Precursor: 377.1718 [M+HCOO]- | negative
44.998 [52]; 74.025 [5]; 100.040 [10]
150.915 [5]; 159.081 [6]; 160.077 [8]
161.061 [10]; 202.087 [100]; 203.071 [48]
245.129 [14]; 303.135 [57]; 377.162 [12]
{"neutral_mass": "332.1736", "formula": "C18H24N2O4", "fragments": "303.135 C16H19N2O4-, 203.071 C12H11O3-, 202.087 C12H12NO2-, 161.061 C10H9O2-, 159.081 C11H11O-, 100.040 C4H6NO2-, 74.025 C2H4NO2-", "rdbe": "8", "smiles": "Cc1c(C)c2ccc(OCC(=O)NCCN(C)C)c(C)c2oc1=O", "instrument": "Orbitrap ID-X, MSn scans merged into one pseudo-MS2", "collision_energy": "stepped or merged NCE 20/30/40/60"}
